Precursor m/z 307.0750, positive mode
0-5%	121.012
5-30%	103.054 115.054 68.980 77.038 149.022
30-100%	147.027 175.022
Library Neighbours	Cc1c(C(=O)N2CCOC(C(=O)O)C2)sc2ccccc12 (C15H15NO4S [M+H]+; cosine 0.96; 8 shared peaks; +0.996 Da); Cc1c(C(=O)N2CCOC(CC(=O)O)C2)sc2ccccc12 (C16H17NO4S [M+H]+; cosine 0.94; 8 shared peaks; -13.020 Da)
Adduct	[M+H]+
Neutral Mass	306.0674
Formula	C14H14N2O4S
Fragments	175.022 C10H7OS+, 147.027 C9H7S+, 77.038 C6H5+
Diagnostic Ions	77.038 = phenyl
Smiles	Cc1c(C(=O)NC(CC(N)=O)C(=O)O)sc2ccccc12
Instrument	Bruker timsTOF Pro 2
Collision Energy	60 eV
Ccs	169.0
